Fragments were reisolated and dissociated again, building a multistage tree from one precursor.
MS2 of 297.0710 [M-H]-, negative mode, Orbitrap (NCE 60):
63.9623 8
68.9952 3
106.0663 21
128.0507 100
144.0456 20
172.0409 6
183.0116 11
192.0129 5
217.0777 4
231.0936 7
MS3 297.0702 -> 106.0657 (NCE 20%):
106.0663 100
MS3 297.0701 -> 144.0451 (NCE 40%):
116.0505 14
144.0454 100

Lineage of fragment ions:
C16H13N2O2S- -(C9H5NO2S)-> C7H8N-
Formula	C16H14N2O2S
Name	N-(2-methylphenyl)quinoline-5-sulfonamide
Smiles	Cc1ccccc1NS(=O)(=O)c1cccc2ncccc12
